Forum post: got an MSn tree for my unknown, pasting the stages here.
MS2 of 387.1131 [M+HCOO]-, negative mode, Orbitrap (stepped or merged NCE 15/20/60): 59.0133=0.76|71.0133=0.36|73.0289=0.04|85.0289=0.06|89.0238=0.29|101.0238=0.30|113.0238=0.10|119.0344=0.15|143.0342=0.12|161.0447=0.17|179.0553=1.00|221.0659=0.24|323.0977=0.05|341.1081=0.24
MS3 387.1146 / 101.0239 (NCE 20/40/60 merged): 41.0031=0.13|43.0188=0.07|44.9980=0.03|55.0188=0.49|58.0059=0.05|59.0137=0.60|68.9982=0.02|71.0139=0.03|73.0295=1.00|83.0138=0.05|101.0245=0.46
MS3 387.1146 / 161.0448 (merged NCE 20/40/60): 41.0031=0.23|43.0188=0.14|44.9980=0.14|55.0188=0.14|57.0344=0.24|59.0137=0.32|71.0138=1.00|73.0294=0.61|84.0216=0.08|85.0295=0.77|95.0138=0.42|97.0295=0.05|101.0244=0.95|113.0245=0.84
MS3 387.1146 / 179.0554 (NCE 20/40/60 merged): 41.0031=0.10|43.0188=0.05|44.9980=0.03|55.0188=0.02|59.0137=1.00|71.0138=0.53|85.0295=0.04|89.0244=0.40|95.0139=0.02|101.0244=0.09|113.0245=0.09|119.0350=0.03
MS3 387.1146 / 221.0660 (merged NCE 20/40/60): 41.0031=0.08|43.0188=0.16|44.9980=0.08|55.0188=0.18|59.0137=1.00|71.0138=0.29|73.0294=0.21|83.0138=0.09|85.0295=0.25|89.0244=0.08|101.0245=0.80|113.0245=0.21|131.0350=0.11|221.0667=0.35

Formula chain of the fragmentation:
C13H23O13-, minus C9H18O10 gives C4H5O3-
C13H23O13-, minus C7H14O8 gives C6H9O5-
C13H23O13-, minus C7H12O7 gives C6H11O6-
C13H23O13-, minus C5H10O6 gives C8H13O7-
Identify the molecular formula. C12H22O11. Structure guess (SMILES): O(CC1OC(O)(CO)C(O)C1O)C1OC(CO)C(O)C(O)C1O.
